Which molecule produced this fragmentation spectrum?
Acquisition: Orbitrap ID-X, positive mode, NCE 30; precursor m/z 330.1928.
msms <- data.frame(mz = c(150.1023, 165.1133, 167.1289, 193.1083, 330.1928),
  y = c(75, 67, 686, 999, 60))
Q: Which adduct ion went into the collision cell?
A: [M+H]+
Q: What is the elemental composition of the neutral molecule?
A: C17H23N5O2
Q: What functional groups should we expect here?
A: aniline nitrogen, urea, benzene ring, pyrimidine
Q: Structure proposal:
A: CCOc1ccccc1NC(=O)NCc1cc(C)nc(N(C)C)n1
